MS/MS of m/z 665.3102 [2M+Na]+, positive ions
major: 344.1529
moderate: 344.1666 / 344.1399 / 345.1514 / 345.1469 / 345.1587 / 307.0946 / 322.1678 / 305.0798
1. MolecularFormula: C18H19N5O
2. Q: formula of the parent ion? C36H38N10NaO2+
3. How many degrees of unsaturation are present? 12
4. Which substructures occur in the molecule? amide, benzene ring, piperidine, imidazole, pyrazole
5. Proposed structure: O=C(c1cn[nH]c1)N1CCCCC1c1nc(-c2ccccc2)c[nH]1
6. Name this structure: 2-(4-phenyl-1H-imidazol-2-yl)-1-(1H-pyrazole-4-carbonyl)piperidine
7. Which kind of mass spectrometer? Bruker timsTOF Pro 2
8. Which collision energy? 20/40/60 eV combined
